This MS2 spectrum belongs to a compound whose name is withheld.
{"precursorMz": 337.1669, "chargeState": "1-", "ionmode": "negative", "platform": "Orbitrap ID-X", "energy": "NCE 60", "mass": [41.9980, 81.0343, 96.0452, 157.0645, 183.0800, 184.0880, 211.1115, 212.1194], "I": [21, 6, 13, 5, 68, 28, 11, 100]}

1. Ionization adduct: [M-H]-
2. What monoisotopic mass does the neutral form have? 338.1743
3. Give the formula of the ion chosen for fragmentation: C19H21N4O2-
4. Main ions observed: 212.1194 C13H14N3-, 211.1115 C13H13N3-, 184.0880 C11H10N3-, 183.0800 C11H9N3-, 157.0645 C9H7N3-, 96.0452 C5H6NO-, 81.0343 C5H5O-, 41.9980 CNO-
5. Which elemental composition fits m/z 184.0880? C11H10N3-
6. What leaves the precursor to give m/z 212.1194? C6H7NO2
7. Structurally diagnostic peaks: 41.9980 = cyanate
8. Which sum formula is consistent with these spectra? C19H22N4O2
9. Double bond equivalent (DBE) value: 11
10. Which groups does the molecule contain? amide; lactam; benzene ring; imidazole
11. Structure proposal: O=C1CCCC(C(=O)Nc2ccc(-c3ncc4n3CCCC4)cc2)N1
